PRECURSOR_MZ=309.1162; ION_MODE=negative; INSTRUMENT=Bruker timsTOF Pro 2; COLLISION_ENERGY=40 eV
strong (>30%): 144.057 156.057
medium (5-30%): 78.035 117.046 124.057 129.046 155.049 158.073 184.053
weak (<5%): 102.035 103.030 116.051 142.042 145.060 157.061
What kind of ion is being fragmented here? [M-H]-
State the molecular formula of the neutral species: C17H15FN4O
Sum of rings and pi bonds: 12
Enter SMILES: Cc1ccc(NC(=O)Cn2nccc2-c2ccncc2)cc1F
